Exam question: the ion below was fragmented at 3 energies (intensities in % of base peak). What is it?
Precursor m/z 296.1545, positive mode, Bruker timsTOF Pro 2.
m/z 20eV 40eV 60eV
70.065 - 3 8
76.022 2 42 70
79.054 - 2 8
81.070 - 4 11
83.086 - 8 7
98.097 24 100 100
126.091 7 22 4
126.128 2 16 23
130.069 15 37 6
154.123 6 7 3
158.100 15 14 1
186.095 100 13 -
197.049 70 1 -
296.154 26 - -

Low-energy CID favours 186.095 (C9H16NOS+), whereas high-energy CID favours 98.097 (C6H12N+).
Q: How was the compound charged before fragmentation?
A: [M+H]+
Q: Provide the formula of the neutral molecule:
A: C13H21N5OS
Q: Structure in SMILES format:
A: C=CCn1nnnc1SC(C)C(=O)N1CCCCCC1
